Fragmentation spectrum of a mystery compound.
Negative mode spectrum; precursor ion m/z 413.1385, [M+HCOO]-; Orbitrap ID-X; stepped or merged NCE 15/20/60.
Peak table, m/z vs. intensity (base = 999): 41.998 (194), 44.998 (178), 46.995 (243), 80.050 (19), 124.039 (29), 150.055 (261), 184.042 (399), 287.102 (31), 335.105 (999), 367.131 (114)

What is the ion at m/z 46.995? CH3S-. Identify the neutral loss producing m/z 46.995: C17H22N2O7. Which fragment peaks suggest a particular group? 41.998 = cyanate. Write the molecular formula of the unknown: C17H24N2O5S. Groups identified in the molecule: ester; amide; methoxy; thioether; benzene ring. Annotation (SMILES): COC(=O)C(CCSC)NC(=O)CCNC(=O)c1cccc(OC)c1.
